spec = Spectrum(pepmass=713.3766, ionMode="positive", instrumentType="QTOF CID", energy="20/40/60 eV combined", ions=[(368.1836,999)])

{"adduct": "[2M+Na]+", "neutral_mass": "345.1940", "formula": "C20H27NO4"}
